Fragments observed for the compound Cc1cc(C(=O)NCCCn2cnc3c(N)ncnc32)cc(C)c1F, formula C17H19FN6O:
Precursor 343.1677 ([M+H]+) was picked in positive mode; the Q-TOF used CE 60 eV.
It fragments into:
<peak mz="77.0393" i="14"/>
<peak mz="97.0455" i="5"/>
<peak mz="103.0549" i="29"/>
<peak mz="119.0357" i="2"/> C5H3N4+
<peak mz="121.0473" i="3"/>
<peak mz="123.0613" i="91"/> C8H8F+
<peak mz="136.0625" i="6"/>
<peak mz="151.0559" i="100"/> C9H8FO+
<peak mz="176.0936" i="2"/> C8H10N5+
